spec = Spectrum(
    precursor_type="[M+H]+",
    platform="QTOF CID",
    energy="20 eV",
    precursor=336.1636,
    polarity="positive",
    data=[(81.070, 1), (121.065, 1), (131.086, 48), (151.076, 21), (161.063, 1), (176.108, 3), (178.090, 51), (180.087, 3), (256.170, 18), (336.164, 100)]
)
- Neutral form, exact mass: 335.1555
- Which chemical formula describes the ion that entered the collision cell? C18H26NO3S+
- Which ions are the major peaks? 256.170 C17H22NO+, 178.090 C7H16NO2S+, 131.086 C10H11+
- Which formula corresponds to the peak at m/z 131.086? C10H11+
- Precursor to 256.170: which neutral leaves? CH4O2S
- MolecularFormula: C18H25NO3S
- RDBE: 7
- Which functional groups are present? amide, benzene ring
- Inferred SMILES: CS(=O)(=O)C1CCCC(NC(=O)C2CCCc3ccccc32)C1
